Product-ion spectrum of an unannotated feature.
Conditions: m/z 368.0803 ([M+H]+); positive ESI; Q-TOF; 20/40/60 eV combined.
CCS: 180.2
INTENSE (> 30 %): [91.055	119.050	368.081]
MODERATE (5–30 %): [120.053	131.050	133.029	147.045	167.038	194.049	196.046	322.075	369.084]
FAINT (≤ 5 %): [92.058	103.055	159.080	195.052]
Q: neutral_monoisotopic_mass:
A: 367.0724
Q: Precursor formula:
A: C19H15ClN3O3+
Q: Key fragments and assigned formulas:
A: 194.049 C9H9ClN3+; 119.050 C8H7O+; 91.055 C7H7+
Q: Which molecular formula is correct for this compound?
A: C19H14ClN3O3
Q: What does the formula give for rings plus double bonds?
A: 14
Q: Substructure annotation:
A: lactone, amide, benzene ring, pyrazole, aryl chloride
Q: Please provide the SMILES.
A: O=C1OC(C(=O)Nc2cc(Cl)ccc2-n2cccn2)Cc2ccccc21
